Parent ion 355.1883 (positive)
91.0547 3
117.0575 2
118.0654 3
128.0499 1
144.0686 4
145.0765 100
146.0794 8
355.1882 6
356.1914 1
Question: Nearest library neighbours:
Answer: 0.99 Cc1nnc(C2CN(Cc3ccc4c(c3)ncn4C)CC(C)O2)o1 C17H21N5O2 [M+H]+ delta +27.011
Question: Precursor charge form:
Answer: [M+H]+
Question: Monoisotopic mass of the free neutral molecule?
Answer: 354.1804
Question: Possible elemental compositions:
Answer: C18H22N6O2 (+1.7 ppm), C17H26N2O6 (+5.5 ppm), C13H20F2N10 (-8.5 ppm); 52 CHNOPSFCl formulas within 10 ppm
Question: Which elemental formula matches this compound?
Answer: C18H22N6O2
Question: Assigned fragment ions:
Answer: 145.0765 C9H9N2+; 144.0686 C9H8N2+
Question: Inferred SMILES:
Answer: CC(=O)NC1(c2nc(C)no2)CCN(Cc2ccc3c(c2)ncn3C)C1
Question: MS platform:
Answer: Bruker timsTOF Pro 2
Question: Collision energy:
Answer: 20/40/60 eV combined
Question: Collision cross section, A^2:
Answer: 189.3
